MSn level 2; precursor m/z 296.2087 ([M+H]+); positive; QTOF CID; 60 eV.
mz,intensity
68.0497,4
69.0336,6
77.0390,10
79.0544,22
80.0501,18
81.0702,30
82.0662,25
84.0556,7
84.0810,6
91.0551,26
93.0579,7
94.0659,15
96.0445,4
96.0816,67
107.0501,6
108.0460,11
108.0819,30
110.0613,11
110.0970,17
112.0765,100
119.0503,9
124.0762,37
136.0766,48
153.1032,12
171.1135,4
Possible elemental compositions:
C14H25N5O2 (+2.0 ppm), C13H30ClN3O2 (-4.2 ppm), C9H26ClN9 (+4.9 ppm), C13H29NO6 (+6.6 ppm), C11H29N5O2S (-9.4 ppm); 7 CHNOPSFCl formulas within 10 ppm
Molecular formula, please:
C14H25N5O2
Total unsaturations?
5
Elucidated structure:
CCCn1c(C)nnc1CN1CCCC(O)(CC(N)=O)C1
Name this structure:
2-{3-hydroxy-1-[(5-methyl-4-propyl-4H-1,2,4-triazol-3-yl)methyl]piperidin-3-yl}acetamide
